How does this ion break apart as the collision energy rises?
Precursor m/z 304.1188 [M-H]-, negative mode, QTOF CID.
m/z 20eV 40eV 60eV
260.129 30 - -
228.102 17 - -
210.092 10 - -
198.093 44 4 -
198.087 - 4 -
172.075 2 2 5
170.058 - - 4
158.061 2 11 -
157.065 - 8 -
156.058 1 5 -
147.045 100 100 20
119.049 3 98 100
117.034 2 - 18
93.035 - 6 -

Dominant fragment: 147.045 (C9H7O2-) at low energy, 119.049 (C8H7O-) at high energy.
formula: C16H19NO5
smiles: COCC1COCCN1Cc1c(C(=O)O)oc2ccccc12
